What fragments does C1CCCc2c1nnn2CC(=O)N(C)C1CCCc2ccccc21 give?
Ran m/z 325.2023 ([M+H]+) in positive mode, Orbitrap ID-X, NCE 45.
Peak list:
**S [> 30 %]** 72.0443 [C3H6NO+] 131.0856 [C10H11+]
**M [5–30 %]** 43.0179 [C2H3O+] 44.0496 [C2H6N+] 124.0870 [C6H10N3+] 136.0870 [C7H10N3+] 143.0856 [C11H11+] 145.1013 [C11H13+] 174.1280 [C12H16N+] 195.1242 [C9H15N4O+]
**W [≤ 5 %]** 91.0543 [C7H7+] 117.0699 [C9H9+] 128.0621 [C10H8+] 164.0819 [C8H10N3O+] 202.1228 [C13H16NO+] 325.2024 [C19H25N4O+]
